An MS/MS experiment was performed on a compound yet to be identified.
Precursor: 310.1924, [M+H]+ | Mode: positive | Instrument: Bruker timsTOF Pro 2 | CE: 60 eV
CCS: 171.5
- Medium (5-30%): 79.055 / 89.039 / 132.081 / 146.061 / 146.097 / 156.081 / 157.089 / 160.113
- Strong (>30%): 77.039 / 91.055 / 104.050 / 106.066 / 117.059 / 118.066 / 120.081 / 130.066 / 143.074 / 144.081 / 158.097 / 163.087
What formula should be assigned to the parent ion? C19H24N3O+. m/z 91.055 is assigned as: C7H7+. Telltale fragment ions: 77.039 = phenyl. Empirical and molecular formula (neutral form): C19H23N3O. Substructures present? amide; aniline nitrogen; benzene ring; pyrrolidine. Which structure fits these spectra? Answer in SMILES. Cc1ccc(NCC2CCN(c3ccccc3)C2)cc1C(N)=O.
